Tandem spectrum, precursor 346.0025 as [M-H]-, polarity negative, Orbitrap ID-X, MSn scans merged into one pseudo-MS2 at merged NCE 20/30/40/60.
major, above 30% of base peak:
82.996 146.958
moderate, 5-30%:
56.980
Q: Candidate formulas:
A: C13H11F2NO4S2 (+0.1 ppm), C15H10Cl2F3NO (+1.8 ppm), C8H12ClFN3O7P (+3.6 ppm); 55 CHNOPSFCl formulas within 5 ppm
Q: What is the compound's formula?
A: C13H11F2NO4S2
Q: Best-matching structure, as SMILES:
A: CN(C(C(=O)O)c1c(F)cccc1F)S(=O)(=O)c1ccsc1
